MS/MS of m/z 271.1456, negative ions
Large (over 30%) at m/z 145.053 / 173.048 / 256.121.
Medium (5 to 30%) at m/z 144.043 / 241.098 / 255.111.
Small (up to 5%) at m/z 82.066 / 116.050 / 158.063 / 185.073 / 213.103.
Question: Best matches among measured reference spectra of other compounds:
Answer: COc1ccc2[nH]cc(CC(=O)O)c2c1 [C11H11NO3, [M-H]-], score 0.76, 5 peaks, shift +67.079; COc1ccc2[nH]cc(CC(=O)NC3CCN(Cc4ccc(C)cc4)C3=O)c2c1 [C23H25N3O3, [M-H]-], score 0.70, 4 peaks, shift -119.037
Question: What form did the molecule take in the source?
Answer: [M-H]-
Question: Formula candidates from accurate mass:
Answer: C7H22FN6O2P (+1.1 ppm), C16H20N2O2 (+1.5 ppm), C11H23F3N2S (-1.9 ppm); 13 CHNOPSFCl formulas within 10 ppm
Question: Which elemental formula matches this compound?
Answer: C16H20N2O2
Question: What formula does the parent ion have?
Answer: C16H19N2O2-
Question: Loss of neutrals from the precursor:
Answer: CH3 (a methyl radical) to 256.121
Question: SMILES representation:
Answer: COc1ccc2[nH]c(C)c(C(=O)N3CCCCC3)c2c1
Question: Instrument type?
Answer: Bruker timsTOF Pro 2
Question: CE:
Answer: 40 eV
Question: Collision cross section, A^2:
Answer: 167.3
